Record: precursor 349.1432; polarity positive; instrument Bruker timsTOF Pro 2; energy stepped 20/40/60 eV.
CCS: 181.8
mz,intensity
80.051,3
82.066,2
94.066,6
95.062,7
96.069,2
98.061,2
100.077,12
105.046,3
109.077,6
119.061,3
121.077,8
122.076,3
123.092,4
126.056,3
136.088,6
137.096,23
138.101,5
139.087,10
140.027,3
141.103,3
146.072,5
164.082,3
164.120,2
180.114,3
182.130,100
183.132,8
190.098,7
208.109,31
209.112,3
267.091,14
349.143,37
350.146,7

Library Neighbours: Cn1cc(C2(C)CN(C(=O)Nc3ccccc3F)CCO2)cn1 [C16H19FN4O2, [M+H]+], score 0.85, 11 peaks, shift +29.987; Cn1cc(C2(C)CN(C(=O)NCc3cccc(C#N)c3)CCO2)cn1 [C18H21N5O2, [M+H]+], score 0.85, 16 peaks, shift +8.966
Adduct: [M+H]+
Formula: C17H21ClN4O2
Name: N-(2-chloro-3-methylphenyl)-2-methyl-2-(1-methyl-1H-pyrazol-4-yl)morpholine-4-carboxamide
Smiles: c1ccc(C)c(Cl)c1NC(=O)N1CCOC(C)(c2cnn(C)c2)C1
